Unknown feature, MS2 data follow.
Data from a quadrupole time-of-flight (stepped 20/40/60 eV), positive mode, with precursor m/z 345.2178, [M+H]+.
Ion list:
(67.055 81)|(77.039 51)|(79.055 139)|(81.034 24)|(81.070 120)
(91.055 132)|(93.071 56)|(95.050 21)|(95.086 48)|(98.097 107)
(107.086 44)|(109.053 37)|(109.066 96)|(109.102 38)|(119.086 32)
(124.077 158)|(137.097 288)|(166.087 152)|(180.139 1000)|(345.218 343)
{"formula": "C20H28N2O3", "smiles": "COc1ccccc1NC(=O)CC(C)NC1C2CCOC2C12CCC2"}
